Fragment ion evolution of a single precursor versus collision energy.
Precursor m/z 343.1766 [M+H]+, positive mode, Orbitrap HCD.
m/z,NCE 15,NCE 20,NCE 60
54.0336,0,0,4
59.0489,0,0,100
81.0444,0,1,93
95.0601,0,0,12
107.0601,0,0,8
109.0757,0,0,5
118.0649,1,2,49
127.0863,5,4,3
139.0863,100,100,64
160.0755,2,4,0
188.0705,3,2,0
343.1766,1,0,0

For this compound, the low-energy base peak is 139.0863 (C7H11N2O+) and the high-energy base peak is 59.0489 (C3H7O+).
Fragments	139.0863 C7H11N2O+, 118.0649 C8H8N+, 95.0601 C5H7N2+, 81.0444 C4H5N2+, 59.0489 C3H7O+
Formula	C18H22N4O3
Smiles	COCCn1cc(CNC(=O)C2Cc3ccccc3N2C(C)=O)cn1
